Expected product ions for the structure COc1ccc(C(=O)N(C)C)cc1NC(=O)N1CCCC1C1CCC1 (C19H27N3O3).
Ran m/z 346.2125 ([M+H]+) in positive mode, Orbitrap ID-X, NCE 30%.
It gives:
big peaks, over 30%: 67.054 [C5H7+], 109.101 [C8H13+], 126.128 [C8H16N+], 130.065 [C9H8N+], 152.107 [C9H14NO+], 176.034 [C9H6NO3+], 195.113 [C10H15N2O2+], 301.155 [C17H21N2O3+]
